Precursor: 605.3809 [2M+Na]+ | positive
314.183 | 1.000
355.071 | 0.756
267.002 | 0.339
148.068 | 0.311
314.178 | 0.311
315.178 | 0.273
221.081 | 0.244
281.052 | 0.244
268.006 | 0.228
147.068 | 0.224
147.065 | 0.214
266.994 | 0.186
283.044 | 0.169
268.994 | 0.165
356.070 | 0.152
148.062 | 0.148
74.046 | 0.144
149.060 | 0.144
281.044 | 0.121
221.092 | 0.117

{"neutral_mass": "291.1947", "formula": "C16H25N3O2", "fragments": "314.183 C16H25N3NaO2+", "smiles": "COc1cccc(N2CCC(CNC(=O)NC(C)C)C2)c1", "instrument": "Bruker timsTOF Pro 2", "collision_energy": "40 eV", "ccs": "231.9"}
